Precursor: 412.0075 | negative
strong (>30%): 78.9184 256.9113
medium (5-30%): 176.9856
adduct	[M-H]-
formula	C16H17BrClN3O3
rdbe	9
np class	Alkaloids / Anthranilic acid alkaloids
groups	ketone, alcohol, secondary amine, benzene ring, piperidine, pyrimidine, aryl chloride
smiles	O=C(CC1NCCCC1O)Cn1cnc2cc(Br)c(Cl)cc2c1=O
name	Halofuginone
reported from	Hydrangea febrifuga
instrument	Orbitrap ID-X
collision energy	60% (normalized)
